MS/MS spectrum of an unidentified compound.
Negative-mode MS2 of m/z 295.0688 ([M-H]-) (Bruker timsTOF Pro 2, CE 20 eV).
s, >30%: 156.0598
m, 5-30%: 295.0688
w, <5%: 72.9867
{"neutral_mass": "296.0766", "precursor_ion": "C12H15N4OS2-", "fragments": "156.0598 C6H10N3S-", "formula": "C12H16N4OS2", "rdbe": "7", "groups": "urea, thiophene", "smiles": "c1(NC(=O)NCc2cccs2)nnc(C(C)(C)C)s1", "name": "3-(5-tert-butyl-1,3,4-thiadiazol-2-yl)-1-[(thiophen-2-yl)methyl]urea"}
